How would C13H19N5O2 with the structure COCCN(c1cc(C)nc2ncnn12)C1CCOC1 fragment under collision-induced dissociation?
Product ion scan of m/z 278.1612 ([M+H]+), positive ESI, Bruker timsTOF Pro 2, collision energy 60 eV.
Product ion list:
- Strong, above 30% of base peak: 109.0514
- Medium, 5-30%: 108.0560, 134.0593, 135.0665, 149.0822, 150.0779, 176.0935
- Weak, below 5%: 67.0296, 81.0453, 82.0403, 92.0498, 93.0453, 107.0607, 134.0725, 148.0743, 162.0777
Collision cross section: 161.9
